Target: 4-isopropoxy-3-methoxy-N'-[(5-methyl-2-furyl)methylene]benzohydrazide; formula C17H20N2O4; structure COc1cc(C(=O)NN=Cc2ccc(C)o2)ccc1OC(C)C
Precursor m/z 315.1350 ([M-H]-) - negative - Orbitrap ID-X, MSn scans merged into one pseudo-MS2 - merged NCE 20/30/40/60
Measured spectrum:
41.003 26
51.024 16
68.998 14
95.014 85
107.014 11
107.025 33
117.046 12
122.037 10
123.009 100
143.061 20
150.032 27
187.051 16
215.046 96
230.070 41
273.124 12
315.135 87
